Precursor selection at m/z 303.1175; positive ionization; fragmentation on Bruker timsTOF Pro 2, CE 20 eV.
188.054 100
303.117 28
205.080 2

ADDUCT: [M+H]+
FORMULA: C16H18N2O2S
FRAGMENTS: 188.054 C11H10NS+
GROUPS: amide; benzene ring; thiazole
SMILES: Cc1nc(-c2cccc(CNC(=O)C3CCCO3)c2)cs1
